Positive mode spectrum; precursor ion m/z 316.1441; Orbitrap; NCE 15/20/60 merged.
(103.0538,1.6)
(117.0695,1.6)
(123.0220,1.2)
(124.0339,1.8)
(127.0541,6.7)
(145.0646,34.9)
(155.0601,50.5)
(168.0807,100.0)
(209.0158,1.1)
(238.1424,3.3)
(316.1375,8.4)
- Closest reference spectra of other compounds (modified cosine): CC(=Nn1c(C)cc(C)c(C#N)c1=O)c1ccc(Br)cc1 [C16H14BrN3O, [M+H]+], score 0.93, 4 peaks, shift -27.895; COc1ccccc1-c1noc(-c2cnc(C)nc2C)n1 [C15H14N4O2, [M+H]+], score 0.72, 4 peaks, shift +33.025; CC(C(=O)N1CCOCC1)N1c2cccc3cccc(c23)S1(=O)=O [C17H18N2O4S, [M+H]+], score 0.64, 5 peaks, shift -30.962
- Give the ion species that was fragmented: [M+H]+
- Which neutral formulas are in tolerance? C10H15F2N9O (+0.2 ppm), C12H18F5N3O (-0.6 ppm), C20H17N3O (-1.1 ppm), C15H17F4N3 (+3.1 ppm), C11H26ClN3O3S (-4.8 ppm); 18 CHNOPSFCl formulas within 5 ppm
- Elemental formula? C20H17N3O
- Annotation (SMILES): CC(=Nn1c(C)cc(C)c(C#N)c1=O)c1ccc2ccccc2c1
